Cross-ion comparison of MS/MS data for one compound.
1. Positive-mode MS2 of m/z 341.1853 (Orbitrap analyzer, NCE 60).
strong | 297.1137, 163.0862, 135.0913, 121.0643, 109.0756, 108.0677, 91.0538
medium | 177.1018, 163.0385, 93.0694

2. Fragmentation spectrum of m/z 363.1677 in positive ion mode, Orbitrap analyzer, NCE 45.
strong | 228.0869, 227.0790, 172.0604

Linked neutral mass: 340.1780 from 341.1853 as [M+H]+; 340.1785 from 363.1677 as [M+Na]+
{"formula": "C20H24N2O3", "fragments": "from the [M+H]+ precursor, 135.0913 C8H11N2+; 121.0643 C8H9O+; 109.0756 C6H9N2+; 108.0677 C6H8N2+; 91.0538 C7H7+", "smiles": "CC(Oc1ccc(C(C)C)cc1)C(=O)Nc1cccc(NC(C)=O)c1"}
